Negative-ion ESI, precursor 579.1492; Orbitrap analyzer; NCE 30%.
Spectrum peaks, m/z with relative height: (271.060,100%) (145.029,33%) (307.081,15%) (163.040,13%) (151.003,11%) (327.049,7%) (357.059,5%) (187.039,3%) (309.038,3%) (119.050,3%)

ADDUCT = [M-H]-
FORMULA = C30H28O12
GROUPS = ester, ketone, phenol, alcohol, benzene ring
SMILES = O=C(C=Cc1ccc(O)cc1)OC1C(O)C(CO)OC(Oc2cc(O)c3c(c2)OC(c2ccc(O)cc2)CC3=O)C1O
NAME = 7-[3-O-(4-Hydroxycinnamoyl)-beta-D-glucopyranosyloxy]-4',5-dihydroxyflavanone
REPORTED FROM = Mabea fistulifera, Mabea caudata
